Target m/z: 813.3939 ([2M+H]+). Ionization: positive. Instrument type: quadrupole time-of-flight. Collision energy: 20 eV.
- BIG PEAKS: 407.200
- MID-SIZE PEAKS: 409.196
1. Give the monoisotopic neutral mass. 406.1926
2. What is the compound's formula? C21H30N2O4S
3. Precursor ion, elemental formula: C42H61N4O8S2+
4. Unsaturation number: 8
